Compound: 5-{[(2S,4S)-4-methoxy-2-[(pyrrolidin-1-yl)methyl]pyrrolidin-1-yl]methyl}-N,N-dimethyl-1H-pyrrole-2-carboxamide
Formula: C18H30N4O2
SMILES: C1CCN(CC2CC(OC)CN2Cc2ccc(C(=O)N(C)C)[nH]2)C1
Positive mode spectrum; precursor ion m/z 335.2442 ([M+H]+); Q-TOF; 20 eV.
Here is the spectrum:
high (above 30% of base peak):
185.1654 [C10H21N2O+]
mid (5-30%):
114.0917 [C6H12NO+] 151.0870 [C8H11N2O+] 335.2444 [C18H31N4O2+]
low (below 5%):
197.1650 [C11H21N2O+]
